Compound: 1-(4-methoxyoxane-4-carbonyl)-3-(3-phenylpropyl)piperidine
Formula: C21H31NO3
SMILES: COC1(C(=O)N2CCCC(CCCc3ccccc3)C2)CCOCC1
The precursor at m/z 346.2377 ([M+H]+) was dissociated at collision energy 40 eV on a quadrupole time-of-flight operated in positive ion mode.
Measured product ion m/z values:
S (>30%):
284.2014 [C19H26NO+]
M (5-30%):
91.0552 [C7H7+], 216.1758 [C15H22N+]
W (<5%):
83.0501 [C5H7O+], 98.0609 [C5H8NO+], 115.0764 [C6H11O2+], 117.0707 [C9H9+], 131.0860 [C10H11+], 165.1157 [C10H15NO+], 202.1600 [C14H20N+], 204.1753 [C14H22N+], 286.2174 [C19H28NO+]
